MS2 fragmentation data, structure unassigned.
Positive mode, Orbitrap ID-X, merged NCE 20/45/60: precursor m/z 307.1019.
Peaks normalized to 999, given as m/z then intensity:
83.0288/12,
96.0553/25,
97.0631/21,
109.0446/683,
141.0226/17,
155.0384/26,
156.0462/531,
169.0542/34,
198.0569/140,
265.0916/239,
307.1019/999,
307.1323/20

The [M+H]+ assignment implies a neutral mass of 307.1019 - 1.0073 = 306.0946 Da.
Exam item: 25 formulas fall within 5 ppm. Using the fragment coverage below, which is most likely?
C13H17ClF2N2O2 -0.1 ppm, 97%
C14H15FN4OS -1.4 ppm, 100%
C11H13F3N4O3 +2.1 ppm, 100%
NOTE: C14H15FN4OS and C11H13F3N4O3 tie on coverage -> reporting C14H15FN4OS (-1.4 ppm, RDBE 9)
Fragment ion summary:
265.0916 C12H14FN4S+, loss of ketene (C2H2O)
198.0569 C7H10N4OS+, loss of C7H6F
169.0542 C6H9N4S+, loss of C8H7FO
156.0462 C5H8N4S+, loss of C9H8FO
109.0446 C7H6F+, loss of C7H10N4OS; fluorobenzyl
Fragment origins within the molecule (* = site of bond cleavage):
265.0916 *N1CCCn2c(SCc3ccc(F)cc3)nnc21
198.0569 *Sc1nnc2n1CCCN2C(C)=O
169.0542 *CSc1nnc2n1CCCN2*
156.0462 *Sc1nnc2n1CCCN2*
Verdict: 8-acetyl-5,6,7,8-tetrahydro[1,2,4]triazolo[4,3-a]pyrimidin-3-yl 4-fluorobenzyl sulfide, formula C14H15FN4OS, SMILES CC(=O)N1CCCn2c(SCc3ccc(F)cc3)nnc21.
